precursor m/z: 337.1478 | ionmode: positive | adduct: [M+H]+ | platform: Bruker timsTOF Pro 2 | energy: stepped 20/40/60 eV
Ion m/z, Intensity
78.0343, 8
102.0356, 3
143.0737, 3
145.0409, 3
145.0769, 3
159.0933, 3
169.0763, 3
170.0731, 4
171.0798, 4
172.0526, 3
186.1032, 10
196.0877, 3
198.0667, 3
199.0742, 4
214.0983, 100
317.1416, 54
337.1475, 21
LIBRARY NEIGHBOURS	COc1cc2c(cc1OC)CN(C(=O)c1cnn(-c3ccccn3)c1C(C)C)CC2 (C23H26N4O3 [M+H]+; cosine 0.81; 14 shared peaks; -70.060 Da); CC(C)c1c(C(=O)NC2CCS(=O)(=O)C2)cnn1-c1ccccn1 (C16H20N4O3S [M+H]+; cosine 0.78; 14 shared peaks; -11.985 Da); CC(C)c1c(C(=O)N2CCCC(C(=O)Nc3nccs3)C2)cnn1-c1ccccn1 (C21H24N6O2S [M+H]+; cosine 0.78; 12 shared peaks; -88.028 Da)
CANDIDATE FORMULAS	C19H20N4S (-1.0 ppm), C16H18F2N4O2 (+2.2 ppm), C21H18F2N2 (-9.8 ppm); 55 CHNOPSFCl formulas within 10 ppm
FORMULA	C16H18F2N4O2
FRAGMENTS	317.1416 C16H18FN4O2+; 198.0667 C11H8N3O+; 196.0877 C9H11FN3O+; 78.0343 C5H4N+
SMILES	FC1(F)CN(C(=O)c2cnn(-c3ccccn3)c2C(C)C)CCO1
